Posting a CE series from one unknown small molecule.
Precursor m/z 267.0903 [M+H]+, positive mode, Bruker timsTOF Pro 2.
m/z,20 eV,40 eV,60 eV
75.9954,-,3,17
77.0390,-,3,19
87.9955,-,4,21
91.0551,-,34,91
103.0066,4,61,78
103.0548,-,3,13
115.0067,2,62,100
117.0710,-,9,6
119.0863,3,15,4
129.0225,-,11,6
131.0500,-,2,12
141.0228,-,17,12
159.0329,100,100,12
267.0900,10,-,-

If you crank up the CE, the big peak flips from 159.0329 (C6H8ClN2O+) to 115.0067 (C4H4ClN2+).
For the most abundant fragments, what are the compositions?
159.0329 C6H8ClN2O+; 141.0228 C6H6ClN2+; 131.0500 C9H7O+; 129.0225 C5H6ClN2+; 119.0863 C9H11+; 115.0067 C4H4ClN2+; 103.0548 C8H7+; 103.0066 C3H4ClN2+
Identify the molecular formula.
C13H15ClN2O2
Suggested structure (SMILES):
Cc1cccc(OCC(O)Cn2cc(Cl)cn2)c1
